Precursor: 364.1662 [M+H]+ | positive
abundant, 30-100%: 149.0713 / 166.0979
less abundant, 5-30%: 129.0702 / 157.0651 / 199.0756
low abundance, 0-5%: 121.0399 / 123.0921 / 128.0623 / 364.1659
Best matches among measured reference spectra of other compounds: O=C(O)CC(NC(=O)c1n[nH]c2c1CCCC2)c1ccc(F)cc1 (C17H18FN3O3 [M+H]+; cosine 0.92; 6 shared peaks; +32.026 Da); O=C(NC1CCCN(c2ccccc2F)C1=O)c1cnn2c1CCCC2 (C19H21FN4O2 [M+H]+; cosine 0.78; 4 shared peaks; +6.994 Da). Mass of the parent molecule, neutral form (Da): 363.1583. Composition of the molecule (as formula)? C21H21N3O3. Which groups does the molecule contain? carboxylic acid, amide, benzene ring, pyrazole. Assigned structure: O=C(O)CC(NC(=O)c1cnn2c1CCCC2)c1ccc2ccccc2c1. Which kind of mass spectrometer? Bruker timsTOF Pro 2. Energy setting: stepped 20/40/60 eV. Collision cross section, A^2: 193.2.
